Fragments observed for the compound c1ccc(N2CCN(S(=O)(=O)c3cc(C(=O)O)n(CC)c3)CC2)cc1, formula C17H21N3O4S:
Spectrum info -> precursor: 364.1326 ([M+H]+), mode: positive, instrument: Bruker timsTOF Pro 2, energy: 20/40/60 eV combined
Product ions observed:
120.0818 / 100; 161.1081 / 6;
162.1160 / 31; 364.1328 / 59
